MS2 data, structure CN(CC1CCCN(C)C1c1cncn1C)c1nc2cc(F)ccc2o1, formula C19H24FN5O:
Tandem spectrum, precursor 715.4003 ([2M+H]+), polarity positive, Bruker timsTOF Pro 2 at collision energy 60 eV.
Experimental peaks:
110.098: 16; 161.108: 54; 192.150: 100; 358.204: 98
CCS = 252.6
